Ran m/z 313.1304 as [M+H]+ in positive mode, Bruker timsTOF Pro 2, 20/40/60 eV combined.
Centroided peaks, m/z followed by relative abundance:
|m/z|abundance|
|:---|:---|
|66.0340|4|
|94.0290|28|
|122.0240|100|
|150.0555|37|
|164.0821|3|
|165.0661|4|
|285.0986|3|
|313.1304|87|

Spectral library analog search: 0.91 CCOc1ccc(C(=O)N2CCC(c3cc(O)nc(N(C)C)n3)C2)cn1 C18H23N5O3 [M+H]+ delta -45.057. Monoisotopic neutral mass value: 312.1222. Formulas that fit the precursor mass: C10H22Cl2N6O (-0.3 ppm), C13H25FO3S2 (+0.7 ppm), C8H18ClFN8O2 (+1.9 ppm), C16H16N4O3 (+2.8 ppm), C9H13FN10O2 (+7.8 ppm); 41 CHNOPSFCl formulas within 10 ppm. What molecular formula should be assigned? C16H16N4O3. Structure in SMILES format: CCOc1ccc(C(=O)Nc2cc(-c3ccco3)nn2C)cn1.
